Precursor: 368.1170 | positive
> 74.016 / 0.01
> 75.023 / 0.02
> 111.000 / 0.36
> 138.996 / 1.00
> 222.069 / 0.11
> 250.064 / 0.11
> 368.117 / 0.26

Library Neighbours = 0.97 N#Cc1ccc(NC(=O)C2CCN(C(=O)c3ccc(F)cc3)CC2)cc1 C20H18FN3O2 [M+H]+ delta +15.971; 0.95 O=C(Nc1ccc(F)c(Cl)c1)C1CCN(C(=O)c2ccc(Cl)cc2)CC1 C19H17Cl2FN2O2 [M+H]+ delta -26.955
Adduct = [M+H]+
Formula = C20H18ClN3O2
Precursor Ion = C20H19ClN3O2+
Smiles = N#Cc1ccc(NC(=O)C2CCN(C(=O)c3ccc(Cl)cc3)CC2)cc1
Instrument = Bruker timsTOF Pro 2
Collision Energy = 20/40/60 eV combined
Ccs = 198.1
